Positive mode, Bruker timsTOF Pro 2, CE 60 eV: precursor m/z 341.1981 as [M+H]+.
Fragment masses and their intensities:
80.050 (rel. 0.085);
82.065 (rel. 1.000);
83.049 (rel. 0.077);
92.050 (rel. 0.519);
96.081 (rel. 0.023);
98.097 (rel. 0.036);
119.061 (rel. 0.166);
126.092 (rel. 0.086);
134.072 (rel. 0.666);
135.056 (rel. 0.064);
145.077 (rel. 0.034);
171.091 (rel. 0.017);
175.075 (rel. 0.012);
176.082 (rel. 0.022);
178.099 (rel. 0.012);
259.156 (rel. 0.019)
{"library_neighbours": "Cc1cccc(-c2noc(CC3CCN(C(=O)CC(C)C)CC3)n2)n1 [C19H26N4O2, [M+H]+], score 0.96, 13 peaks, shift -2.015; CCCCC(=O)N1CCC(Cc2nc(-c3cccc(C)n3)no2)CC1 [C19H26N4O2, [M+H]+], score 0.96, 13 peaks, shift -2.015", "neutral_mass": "340.1899", "formula": "C19H24N4O2", "smiles": "Cc1cccc(-c2noc(CC3CCN(C(=O)C4CCC4)CC3)n2)n1", "name": "2-{5-[(1-cyclobutanecarbonylpiperidin-4-yl)methyl]-1,2,4-oxadiazol-3-yl}-6-methylpyridine"}
